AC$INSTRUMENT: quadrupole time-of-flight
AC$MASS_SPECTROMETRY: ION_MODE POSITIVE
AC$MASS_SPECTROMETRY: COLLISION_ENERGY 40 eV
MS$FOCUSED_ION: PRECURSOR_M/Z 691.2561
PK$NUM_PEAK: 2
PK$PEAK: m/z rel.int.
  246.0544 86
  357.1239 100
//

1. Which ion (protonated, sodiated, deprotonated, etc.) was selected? [2M+Na]+
2. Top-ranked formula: C17H19FN2O4
3. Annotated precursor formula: C34H38F2N4NaO8+
4. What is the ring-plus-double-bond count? 9
